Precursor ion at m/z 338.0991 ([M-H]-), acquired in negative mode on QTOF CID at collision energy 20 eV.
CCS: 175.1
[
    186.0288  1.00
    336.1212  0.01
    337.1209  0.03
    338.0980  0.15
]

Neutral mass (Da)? 339.1055
Candidate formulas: C13H12F3N7O (+2.5 ppm), C15H21N3O2S2 (-3.4 ppm), C17H16F3NO3 (-5.5 ppm), C9H19Cl2N9O (-7.6 ppm), C7H17ClF3N7O3 (+8.9 ppm); 74 CHNOPSFCl formulas within 10 ppm
Neutral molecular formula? C13H12F3N7O
Give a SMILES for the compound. CCn1nncc1CNC(=O)c1cc2nccc(C(F)(F)F)n2n1
